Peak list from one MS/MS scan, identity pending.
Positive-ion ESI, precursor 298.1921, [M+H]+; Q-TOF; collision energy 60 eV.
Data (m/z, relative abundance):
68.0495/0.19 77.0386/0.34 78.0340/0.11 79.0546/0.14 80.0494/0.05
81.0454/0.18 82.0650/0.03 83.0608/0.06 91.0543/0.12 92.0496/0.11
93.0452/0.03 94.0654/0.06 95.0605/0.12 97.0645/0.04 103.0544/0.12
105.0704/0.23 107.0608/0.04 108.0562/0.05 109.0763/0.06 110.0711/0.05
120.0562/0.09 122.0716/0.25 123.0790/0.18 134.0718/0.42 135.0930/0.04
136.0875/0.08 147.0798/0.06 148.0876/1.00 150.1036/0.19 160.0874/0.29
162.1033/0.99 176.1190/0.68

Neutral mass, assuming [M+H]+: 298.1921 - 1.0073 = 297.1848 Da.
Accurate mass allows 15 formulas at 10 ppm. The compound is C18H23N3O (+2.4 ppm, 9 rings plus double bonds).
Fragments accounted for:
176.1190 C10H14N3+, loss of C8H10O
162.1033 C9H12N3+, loss of C9H12O
160.0874 C9H10N3+, loss of C9H14O
150.1036 C8H12N3+, loss of C10H12O
148.0876 C8H10N3+, loss of C10H14O
134.0718 C7H8N3+, loss of C11H16O
122.0716 C6H8N3+, loss of C12H16O
105.0704 C8H9+, loss of C10H15N3O
77.0386 C6H5+, loss of C12H19N3O; phenyl
Fragment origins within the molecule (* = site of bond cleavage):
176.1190 *CCn1nc(C2CC2)nc1C1CC1
162.1033 *Cn1nc(C2CC2)nc1C1CC1
160.0874 *Cn1nc(C2CC2)nc1C1CC1
150.1036 *n1nc(C2CC2)nc1C1CC1
Note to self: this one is Cc1cccc(C)c1OCCn1nc(C2CC2)nc1C1CC1, C18H23N3O.
